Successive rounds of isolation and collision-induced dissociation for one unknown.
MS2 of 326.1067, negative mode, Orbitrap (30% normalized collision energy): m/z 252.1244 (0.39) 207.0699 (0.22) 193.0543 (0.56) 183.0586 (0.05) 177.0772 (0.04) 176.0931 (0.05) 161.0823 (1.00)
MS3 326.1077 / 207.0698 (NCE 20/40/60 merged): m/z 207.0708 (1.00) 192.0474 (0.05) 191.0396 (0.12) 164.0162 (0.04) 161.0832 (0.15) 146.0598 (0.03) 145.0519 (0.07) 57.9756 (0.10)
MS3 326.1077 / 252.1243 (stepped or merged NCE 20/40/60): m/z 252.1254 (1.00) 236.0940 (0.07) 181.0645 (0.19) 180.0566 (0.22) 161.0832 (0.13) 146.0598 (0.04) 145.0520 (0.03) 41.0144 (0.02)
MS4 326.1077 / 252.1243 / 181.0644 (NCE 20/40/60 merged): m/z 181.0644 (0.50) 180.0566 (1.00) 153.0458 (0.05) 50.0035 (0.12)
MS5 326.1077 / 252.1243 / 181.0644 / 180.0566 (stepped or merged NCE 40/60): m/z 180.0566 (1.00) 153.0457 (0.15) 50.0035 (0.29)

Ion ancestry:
C16H16N5OS-, minus C7H5NO gives C9H11N4S-
- How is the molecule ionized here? [M-H]-
- Formula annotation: C16H17N5OS
- Assigned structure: CC(C)c1nnc2ccc(SCC(=O)Nc3ccccc3)nn12
